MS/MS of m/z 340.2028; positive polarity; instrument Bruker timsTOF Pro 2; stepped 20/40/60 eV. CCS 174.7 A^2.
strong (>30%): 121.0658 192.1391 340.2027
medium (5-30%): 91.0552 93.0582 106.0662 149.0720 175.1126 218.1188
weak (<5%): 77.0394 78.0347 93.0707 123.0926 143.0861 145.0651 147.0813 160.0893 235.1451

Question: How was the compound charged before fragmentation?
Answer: [M+H]+
Question: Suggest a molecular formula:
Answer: C20H25N3O2
Question: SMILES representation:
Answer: c1cccc(OC)c1CC1CCCN1C(=O)NCCc1cccnc1
Question: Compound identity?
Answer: 2-[(2-methoxyphenyl)methyl]-N-[2-(pyridin-3-yl)ethyl]pyrrolidine-1-carboxamide
